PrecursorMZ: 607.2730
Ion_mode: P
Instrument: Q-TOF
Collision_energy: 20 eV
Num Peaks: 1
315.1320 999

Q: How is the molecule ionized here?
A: [2M+Na]+
Q: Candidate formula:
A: C15H20N2O4
Q: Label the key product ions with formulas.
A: 315.1320 C15H20N2NaO4+
